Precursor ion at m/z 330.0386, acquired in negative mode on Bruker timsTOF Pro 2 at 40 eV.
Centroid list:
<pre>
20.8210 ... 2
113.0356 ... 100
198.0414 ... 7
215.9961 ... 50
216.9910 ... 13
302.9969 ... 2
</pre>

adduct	[M-H]-
neutral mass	331.0449
candidate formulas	C11H16ClF2NO4S (+0.6 ppm), C11H14Cl2F3N3O (-2.2 ppm), C15H13N3O2S2 (+2.9 ppm), C10H5F4N7O2 (+5.4 ppm), C9H7F2N7O5 (-5.4 ppm); 91 CHNOPSFCl formulas within 10 ppm
formula	C15H13N3O2S2
fragments	215.9961 C11H6NS2-; 113.0356 C4H5N2O2-
groups	amide, benzene ring, thiophene, thiazole
smiles	CNC(=O)CNC(=O)c1ccc(-c2nc3ccccc3s2)s1
